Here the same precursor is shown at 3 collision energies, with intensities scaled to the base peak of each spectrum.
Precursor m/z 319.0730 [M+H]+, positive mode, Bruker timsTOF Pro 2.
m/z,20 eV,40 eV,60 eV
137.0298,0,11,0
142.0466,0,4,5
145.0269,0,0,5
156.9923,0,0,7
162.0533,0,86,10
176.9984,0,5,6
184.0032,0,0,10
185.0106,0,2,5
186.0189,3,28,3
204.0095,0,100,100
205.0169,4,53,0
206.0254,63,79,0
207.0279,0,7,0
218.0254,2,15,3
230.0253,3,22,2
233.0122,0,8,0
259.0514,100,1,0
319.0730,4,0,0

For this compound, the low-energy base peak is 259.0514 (C11H10F3N2S+) and the high-energy base peak is 204.0095 (C8H5F3NS+).
Question: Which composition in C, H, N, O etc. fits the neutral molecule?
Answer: C13H13F3N2O2S
Question: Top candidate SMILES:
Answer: FC(F)(F)c1ccc(SCCC#N)c(NC(=O)COC)c1
